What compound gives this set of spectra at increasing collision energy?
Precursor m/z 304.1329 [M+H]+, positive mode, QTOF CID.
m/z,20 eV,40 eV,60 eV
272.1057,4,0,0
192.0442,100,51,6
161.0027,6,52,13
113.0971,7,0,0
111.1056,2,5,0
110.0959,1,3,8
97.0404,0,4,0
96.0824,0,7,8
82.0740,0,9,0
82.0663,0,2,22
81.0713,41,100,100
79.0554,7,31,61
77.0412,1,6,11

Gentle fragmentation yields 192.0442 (C5H10N3O3S+) as the main ion, while stronger fragmentation makes 81.0713 (C6H9+) the main ion.
- Main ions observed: 192.0442 C5H10N3O3S+, 161.0027 C4H5N2O3S+, 82.0663 C5H8N+, 81.0713 C6H9+, 79.0554 C6H7+
- Composition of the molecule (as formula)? C12H21N3O4S
- Which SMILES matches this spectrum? COC1CCC(N(C)S(=O)(=O)c2c(N)noc2C)CC1
